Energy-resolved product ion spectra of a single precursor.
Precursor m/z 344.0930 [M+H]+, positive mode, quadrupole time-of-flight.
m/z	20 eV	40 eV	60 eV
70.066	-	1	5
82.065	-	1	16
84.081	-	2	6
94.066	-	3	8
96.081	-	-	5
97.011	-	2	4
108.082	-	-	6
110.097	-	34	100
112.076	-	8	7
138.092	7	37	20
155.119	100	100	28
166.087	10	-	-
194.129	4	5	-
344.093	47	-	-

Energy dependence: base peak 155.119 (C8H15N2O+) at low CE -> 110.097 (C7H12N+) at high CE.
{"formula": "C15H19Cl2N3O2", "smiles": "CC(C(=O)Nc1cc(Cl)ccc1Cl)N1CCCC(C(N)=O)C1"}
